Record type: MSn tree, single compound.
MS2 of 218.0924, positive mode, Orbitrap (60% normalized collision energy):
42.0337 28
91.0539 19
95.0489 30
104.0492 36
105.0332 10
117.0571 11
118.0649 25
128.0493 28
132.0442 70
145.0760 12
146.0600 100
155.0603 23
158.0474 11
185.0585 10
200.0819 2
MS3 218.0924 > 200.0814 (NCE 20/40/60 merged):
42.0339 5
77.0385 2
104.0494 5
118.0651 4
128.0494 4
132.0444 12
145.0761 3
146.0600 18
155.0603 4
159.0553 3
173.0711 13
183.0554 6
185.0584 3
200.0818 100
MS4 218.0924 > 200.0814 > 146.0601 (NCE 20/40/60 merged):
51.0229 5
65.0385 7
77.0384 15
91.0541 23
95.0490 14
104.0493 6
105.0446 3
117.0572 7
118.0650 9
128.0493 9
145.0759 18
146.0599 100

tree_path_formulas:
C11H12N3O2+ -(H2O)-> C11H10N3O+ -(C2H2N2)-> C9H8NO+
Ion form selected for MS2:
[M+H]+
Assigned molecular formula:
C11H11N3O2
In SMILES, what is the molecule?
Cn1cc(Nc2ccccc2)c(C(=O)O)n1
